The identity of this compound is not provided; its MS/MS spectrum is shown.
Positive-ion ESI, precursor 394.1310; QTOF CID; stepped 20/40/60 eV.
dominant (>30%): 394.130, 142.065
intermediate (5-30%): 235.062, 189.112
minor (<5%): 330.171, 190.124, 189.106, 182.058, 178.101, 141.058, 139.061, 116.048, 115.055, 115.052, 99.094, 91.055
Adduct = [M+Na]+
Formula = C18H21N5O2S
Smiles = CCc1nc2n(n1)CCCC2NS(=O)(=O)Cc1cccc2cccnc12
